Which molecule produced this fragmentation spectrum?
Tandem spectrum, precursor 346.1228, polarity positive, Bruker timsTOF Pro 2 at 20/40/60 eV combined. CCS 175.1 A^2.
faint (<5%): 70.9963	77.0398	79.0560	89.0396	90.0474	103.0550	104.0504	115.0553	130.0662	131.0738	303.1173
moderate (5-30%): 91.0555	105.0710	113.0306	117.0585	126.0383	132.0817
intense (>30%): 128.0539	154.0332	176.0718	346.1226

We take [M+H]+, so the intact neutral weighs 346.1228 - 1.0073 = 345.1155 Da.
Elemental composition C17H19N3O3S (+2.4 ppm, RDBE 10), picked from 72 formulas within 10 ppm.
Fragment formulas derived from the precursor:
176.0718 C10H10NO2+, loss of C7H10N2OS
154.0332 C7H8NOS+, loss of C10H12N2O2
128.0539 C6H10NS+, loss of C11H10N2O3
126.0383 C6H8NS+, loss of C11H12N2O3
117.0585 C8H7N+, loss of C9H13N2O3S
113.0306 C5H7NS+, loss of C12H13N2O3
91.0555 C7H7+, loss of C10H13N3O3S; benzyl/tropylium
Fragmentation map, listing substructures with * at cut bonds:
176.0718 *Cc1cccc(N2CCOC2=O)c1
154.0332 *C(=O)c1sc(CC)nc1C
128.0539 *c1sc(CC)nc1C
126.0383 *c1sc(CC)nc1C
So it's CCc1nc(C)c(C(=O)NCc2cccc(N3CCOC3=O)c2)s1, which fits C17H19N3O3S.
